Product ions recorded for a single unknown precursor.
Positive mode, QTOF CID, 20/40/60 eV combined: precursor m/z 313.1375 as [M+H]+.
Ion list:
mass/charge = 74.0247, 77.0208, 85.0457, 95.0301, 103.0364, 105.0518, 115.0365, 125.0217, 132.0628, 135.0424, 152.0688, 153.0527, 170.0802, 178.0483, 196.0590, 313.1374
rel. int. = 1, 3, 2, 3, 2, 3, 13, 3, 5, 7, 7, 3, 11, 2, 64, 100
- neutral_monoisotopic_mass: 312.1297
- Deduce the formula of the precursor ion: C12H20F3N2O4+
- Based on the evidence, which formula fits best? C12H19F3N2O4
- Structure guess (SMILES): N1(C(=O)NCC2COCCO2)CCC(O)(C(F)(F)F)CC1
